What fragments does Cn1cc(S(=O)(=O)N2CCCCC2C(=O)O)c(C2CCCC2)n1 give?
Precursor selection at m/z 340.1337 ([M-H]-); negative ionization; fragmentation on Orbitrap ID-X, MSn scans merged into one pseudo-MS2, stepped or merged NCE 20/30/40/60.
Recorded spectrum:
• m/z 54.0348 | height 17 | annotation C3H4N-
• m/z 149.1084 | height 100 | annotation C9H13N2-
• m/z 213.0704 | height 98 | annotation C9H13N2O2S-
• m/z 340.1337 | height 29 | annotation C15H22N3O4S-
